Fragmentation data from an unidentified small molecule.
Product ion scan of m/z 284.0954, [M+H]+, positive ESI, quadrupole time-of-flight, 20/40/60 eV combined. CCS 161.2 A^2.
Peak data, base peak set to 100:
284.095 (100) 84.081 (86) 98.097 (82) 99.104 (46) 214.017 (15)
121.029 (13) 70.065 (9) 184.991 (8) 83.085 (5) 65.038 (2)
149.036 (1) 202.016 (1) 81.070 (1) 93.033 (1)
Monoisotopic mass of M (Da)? 283.0878. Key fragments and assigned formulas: 214.017 C8H8NO4S+; 184.991 C7H5O4S+; 121.029 C7H5O2+; 99.104 C6H13N+; 98.097 C6H12N+; 84.081 C5H10N+; 83.085 C6H11+; 70.065 C4H8N+. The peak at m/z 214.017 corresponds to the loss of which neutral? C5H10. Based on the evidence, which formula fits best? C13H17NO4S. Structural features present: carboxylic acid; sulfonamide; benzene ring; piperidine. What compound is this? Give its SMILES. CC1CCCN(S(=O)(=O)c2cccc(C(=O)O)c2)C1.
